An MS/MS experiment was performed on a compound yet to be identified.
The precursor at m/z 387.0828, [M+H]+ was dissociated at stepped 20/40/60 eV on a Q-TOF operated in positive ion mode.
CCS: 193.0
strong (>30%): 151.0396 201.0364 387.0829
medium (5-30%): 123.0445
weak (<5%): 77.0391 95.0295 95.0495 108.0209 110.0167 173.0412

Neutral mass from [M+H]+: 387.0828 - 1.0073 = 386.0755 Da.
Filtering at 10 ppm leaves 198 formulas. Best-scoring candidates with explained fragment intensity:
C24H12F2O3 +0.2 ppm, 100%
C14H10F4N6O3 +1.2 ppm, 100%
C16H16F2N2O5S +1.9 ppm, 100%
Both C16H16F2N2O5S and C24H12F2O3 annotate the same product ions, yet the formula is C16H16F2N2O5S (+1.9 ppm, RDBE 9).
Key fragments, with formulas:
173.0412 C8H7F2O2+, loss of C8H10N2O3S
123.0445 C7H7O2+, loss of C9H10F2N2O3S
77.0391 C6H5+, loss of C10H12F2N2O5S; phenyl
Here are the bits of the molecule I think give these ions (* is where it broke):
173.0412 *c1ccc(OC(F)F)c(OC)c1
123.0445 *Oc1ccc(*)cc1OC
The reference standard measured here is ethyl 2-[4-(difluoromethoxy)-3-methoxybenzamido]-4-methyl-1,3-thiazole-5-carboxylate, C16H16F2N2O5S, CCOC(=O)c1sc(NC(=O)c2ccc(OC(F)F)c(OC)c2)nc1C.
